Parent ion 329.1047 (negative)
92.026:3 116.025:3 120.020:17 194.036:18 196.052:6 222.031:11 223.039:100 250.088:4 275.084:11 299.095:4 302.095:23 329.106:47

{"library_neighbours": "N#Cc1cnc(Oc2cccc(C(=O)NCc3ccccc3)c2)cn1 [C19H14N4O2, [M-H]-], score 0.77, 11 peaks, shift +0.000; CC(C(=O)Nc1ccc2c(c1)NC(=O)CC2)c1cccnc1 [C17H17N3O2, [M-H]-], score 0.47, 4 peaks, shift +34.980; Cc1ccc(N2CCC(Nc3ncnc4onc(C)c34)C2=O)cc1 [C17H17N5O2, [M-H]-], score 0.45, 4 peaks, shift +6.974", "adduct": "[M-H]-", "candidate_formulas": "C19H14N4O2 (+0.9 ppm), C8H17ClF2N8O2 (-3.4 ppm), C10H21Cl2FN6O (-5.5 ppm), C14H22F4S2 (+6.3 ppm), C13H22ClF3N2S (-7.4 ppm); 66 CHNOPSFCl formulas within 10 ppm", "formula": "C19H14N4O2", "rdbe": "15", "smiles": "Cc1ccc(NC(=O)c2cccc(Oc3cnc(C#N)cn3)c2)cc1", "instrument": "Bruker timsTOF Pro 2", "collision_energy": "20 eV", "ccs": "187.6"}
